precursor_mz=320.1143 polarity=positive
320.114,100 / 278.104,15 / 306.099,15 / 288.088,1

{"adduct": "[M+H]+", "neutral_mass": "319.1069", "formula": "C17H13N5O2", "fragments": "306.099 C16H12N5O2+, 278.104 C15H12N5O+", "smiles": "COC(=O)c1cc2c([nH]c3ccccc32)c(-c2ccnc(N)n2)n1", "instrument": "Orbitrap ID-X", "collision_energy": "20% (normalized)"}
